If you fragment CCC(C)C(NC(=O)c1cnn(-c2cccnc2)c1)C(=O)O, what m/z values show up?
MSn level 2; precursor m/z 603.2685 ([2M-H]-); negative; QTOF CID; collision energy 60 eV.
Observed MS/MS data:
(93.0449 8)
(117.0453 21)
(144.0564 100) "C8H6N3-"
(156.0667 4) "C7H10NO3-"
(174.0680 5) "C9H8N3O-"
(230.1294 74)
(257.1405 21) "C14H17N4O-"
(283.1198 2) "C15H15N4O2-"
(301.1303 31) "C15H17N4O3-"
CCS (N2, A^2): 260.7
